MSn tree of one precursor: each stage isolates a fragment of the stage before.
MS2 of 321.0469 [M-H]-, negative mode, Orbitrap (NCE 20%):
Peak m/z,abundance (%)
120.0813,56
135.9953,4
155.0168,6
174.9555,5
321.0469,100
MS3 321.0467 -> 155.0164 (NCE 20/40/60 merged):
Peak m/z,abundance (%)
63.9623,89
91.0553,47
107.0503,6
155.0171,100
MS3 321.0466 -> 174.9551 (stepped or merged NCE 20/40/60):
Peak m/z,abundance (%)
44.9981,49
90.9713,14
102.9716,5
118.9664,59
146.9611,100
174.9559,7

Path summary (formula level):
C15H14ClN2O2S- -(C8H7ClN2)-> C7H7O2S-
1. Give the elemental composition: C15H15ClN2O2S
2. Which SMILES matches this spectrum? CN=C(NS(=O)(=O)c1ccc(C)cc1)c1ccc(Cl)cc1
3. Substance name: (E)-4-chloro-N-methyl-N'-tosylbenzimidamide
